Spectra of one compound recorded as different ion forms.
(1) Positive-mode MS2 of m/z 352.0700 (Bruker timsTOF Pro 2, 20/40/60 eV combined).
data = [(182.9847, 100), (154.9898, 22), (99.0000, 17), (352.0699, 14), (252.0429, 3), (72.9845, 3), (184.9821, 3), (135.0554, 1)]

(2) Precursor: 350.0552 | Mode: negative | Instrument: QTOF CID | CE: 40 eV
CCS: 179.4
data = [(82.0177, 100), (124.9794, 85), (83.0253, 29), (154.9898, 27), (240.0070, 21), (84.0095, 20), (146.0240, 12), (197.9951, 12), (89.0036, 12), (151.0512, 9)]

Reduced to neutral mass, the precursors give 351.0627 from 352.0700 as [M+H]+, 351.0625 from 350.0552 as [M-H]-.
1. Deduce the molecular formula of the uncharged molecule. C15H14ClN3O5
2. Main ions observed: from the [M-H]- precursor, 240.0070 C10H7ClNO4-, 154.9898 C7H4ClO2-, 124.9794 C6H2ClO-, 84.0095 C3H2NO2-, 83.0253 C3H3N2O-
3. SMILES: O=C(NC1COCC1Oc1cn[nH]c1)c1cc(Cl)c2c(c1)OCO2
